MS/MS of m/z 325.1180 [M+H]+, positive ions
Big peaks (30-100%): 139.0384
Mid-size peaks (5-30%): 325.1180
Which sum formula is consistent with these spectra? C18H16N2O4. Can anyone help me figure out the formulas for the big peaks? 139.0384 C7H7O3+. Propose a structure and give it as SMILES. c1cc(C)ccc1-c1cc(=O)n(Cc2ccc(C(=O)OC)o2)cn1. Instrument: Orbitrap ID-X. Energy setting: NCE 20%.
